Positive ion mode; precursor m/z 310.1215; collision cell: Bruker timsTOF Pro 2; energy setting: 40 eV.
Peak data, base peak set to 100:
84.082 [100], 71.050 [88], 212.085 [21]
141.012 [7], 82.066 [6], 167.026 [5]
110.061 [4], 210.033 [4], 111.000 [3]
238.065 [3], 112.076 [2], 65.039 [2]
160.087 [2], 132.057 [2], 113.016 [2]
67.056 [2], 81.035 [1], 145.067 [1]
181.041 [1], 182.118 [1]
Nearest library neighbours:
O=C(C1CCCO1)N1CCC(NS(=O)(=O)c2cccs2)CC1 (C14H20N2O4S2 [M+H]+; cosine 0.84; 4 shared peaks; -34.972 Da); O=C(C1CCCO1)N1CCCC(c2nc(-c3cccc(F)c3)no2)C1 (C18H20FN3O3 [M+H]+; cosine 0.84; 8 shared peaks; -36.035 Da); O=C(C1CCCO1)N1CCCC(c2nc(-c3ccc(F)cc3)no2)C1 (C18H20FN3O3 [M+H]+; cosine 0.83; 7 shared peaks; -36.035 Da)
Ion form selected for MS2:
[M+H]+
Formula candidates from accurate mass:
C16H20ClNO3 (+3.4 ppm), C22H15NO (-3.7 ppm), C11H21Cl2N5O (+6.2 ppm), C11H20ClF4NO2 (+7.6 ppm); 39 CHNOPSFCl formulas within 10 ppm
Which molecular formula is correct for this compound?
C16H20ClNO3
Assigned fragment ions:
212.085 C11H15ClNO+; 167.026 C9H8ClO+; 141.012 C7H6ClO+; 111.000 C6H4Cl+; 110.061 C6H8NO+; 84.082 C5H10N+; 82.066 C5H8N+; 71.050 C4H7O+
Marker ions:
84.082 = tetrahydropyridinium (piperidine type)
Give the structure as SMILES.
O=C(C1CCCO1)N1CCC(Oc2ccccc2Cl)CC1
Known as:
4-(2-chlorophenoxy)-1-(oxolane-2-carbonyl)piperidine
